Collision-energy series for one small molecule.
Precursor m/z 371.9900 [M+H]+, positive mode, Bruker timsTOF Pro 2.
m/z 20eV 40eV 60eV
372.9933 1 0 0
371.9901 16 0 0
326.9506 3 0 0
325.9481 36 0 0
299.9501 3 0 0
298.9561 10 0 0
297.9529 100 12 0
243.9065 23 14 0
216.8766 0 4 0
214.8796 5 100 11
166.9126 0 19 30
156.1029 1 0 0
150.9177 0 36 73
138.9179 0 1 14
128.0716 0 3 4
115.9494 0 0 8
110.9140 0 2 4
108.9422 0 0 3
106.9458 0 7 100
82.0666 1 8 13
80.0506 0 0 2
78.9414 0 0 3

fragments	325.9481 C10H10Cl2NO3S2+, 297.9529 C9H10Cl2NO2S2+, 243.9065 C5H4Cl2NO2S2+, 214.8796 C4HCl2O2S2+, 150.9177 C4HCl2S+, 82.0666 C5H8N+
formula	C12H15Cl2NO4S2
smiles	CCOC(=O)C1CCN(S(=O)(=O)c2cc(Cl)sc2Cl)CC1
